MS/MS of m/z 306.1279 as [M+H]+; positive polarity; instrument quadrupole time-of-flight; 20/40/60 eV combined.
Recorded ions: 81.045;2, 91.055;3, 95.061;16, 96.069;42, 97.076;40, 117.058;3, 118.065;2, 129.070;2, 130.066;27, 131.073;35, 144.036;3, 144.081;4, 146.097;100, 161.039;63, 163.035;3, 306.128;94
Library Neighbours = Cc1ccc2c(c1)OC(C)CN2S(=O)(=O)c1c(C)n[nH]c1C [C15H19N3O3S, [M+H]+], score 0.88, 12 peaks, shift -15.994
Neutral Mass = 305.1198
Candidate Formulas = C15H19N3O2S (+2.7 ppm), C9H22Cl2FN5O (+6.8 ppm), C8H16FN9OS (+7.8 ppm); 40 CHNOPSFCl formulas within 10 ppm
Formula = C15H19N3O2S
Fragments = 146.097 C10H12N+; 144.081 C10H10N+; 131.073 C9H9N+; 130.066 C9H8N+; 97.076 C5H9N2+; 96.069 C5H8N2+; 95.061 C5H7N2+
Groups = aniline nitrogen, sulfonamide, benzene ring, pyrazole
Smiles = Cc1ccc2c(c1)CCCN2S(=O)(=O)c1c(C)n[nH]c1C
